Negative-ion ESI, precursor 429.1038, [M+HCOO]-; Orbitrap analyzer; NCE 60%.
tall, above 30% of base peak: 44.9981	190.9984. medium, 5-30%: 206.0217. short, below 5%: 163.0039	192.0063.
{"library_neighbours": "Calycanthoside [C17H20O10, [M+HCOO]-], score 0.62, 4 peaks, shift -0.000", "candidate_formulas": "C17H20O10 (-0.1 ppm), C13H16F4N4O5 (-0.2 ppm), C14H12N10O4 (+3.4 ppm); 79 CHNOPSFCl formulas within 5 ppm", "formula": "C17H20O10", "fragments": "206.0217 C10H6O5-; 44.9981 CHO2-", "class": "Coumarins and derivatives / Coumarin glycosides", "np_class": "Shikimates and Phenylpropanoids / Coumarins / Simple coumarins", "smiles": "COc1cc2ccc(=O)oc2c(OC2OC(CO)C(O)C(O)C2O)c1OC", "name": "6,7-dimethoxy-8-[(2S,3R,4S,5S,6R)-3,4,5-trihydroxy-6-(hydroxymethyl)oxan-2-yl]oxychromen-2-one", "reported_from": "Salsola laricifolia"}
